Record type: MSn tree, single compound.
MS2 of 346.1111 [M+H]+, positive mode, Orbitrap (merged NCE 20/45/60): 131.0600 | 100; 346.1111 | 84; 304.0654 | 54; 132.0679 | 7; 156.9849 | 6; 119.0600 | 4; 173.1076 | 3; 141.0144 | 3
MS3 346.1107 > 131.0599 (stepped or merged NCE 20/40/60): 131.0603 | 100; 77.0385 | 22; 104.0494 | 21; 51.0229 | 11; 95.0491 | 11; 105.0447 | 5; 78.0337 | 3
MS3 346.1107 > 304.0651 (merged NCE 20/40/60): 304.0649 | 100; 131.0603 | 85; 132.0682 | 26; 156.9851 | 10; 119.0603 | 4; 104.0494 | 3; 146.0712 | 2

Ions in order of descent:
C18H18ClFN3O+ -(C10H11ClFNO)-> C8H7N2+
C18H18ClFN3O+ -(C3H6)-> C15H12ClFN3O+
formula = C18H17ClFN3O
name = 2-CHLORO-6-FLUORO-N-{[1-(PROPAN-2-YL)-1H-1,3-BENZODIAZOL-5-YL]METHYL}BENZAMIDE
smiles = CC(C)n1cnc2cc(CNC(=O)c3c(F)cccc3Cl)ccc21
